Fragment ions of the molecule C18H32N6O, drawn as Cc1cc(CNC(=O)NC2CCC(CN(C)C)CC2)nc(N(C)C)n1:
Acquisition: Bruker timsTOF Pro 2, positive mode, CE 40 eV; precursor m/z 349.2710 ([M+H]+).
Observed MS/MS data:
# s, over 30%
193.1091,167.1298,150.1032
# m, 5 to 30%
183.1498
# w, up to 5%
140.1436,138.1033,126.1034,107.0610,95.0859
Collision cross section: 198.5
